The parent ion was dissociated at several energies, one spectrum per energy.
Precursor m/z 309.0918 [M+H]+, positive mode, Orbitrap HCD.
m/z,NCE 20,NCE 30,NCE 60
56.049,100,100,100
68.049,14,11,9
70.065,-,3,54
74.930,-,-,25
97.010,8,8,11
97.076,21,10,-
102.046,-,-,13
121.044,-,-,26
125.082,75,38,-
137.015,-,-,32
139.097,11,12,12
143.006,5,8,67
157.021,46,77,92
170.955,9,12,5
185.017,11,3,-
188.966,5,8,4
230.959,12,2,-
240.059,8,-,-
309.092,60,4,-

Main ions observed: 185.017 C9H7ClFO+; 157.021 C8H7ClF+; 143.006 C7H5ClF+; 139.097 C6H11N4+; 137.015 C8H6Cl+; 125.082 C5H9N4+; 121.044 C8H6F+; 70.065 C4H8N+
Q: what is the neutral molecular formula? C14H14ClFN4O
Please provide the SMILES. O=C(CCc1c(F)cccc1Cl)N1CC(n2ccnn2)C1
